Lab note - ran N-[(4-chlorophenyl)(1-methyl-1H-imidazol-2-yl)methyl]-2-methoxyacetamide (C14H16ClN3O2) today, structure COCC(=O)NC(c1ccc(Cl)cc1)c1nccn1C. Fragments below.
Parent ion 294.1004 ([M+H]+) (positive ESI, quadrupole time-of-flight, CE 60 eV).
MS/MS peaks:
low abundance (0-5%):
129.0558,102.0466,101.0389
less abundant (5-30%):
169.0766,128.0500
abundant (30-100%):
170.0842,155.0609
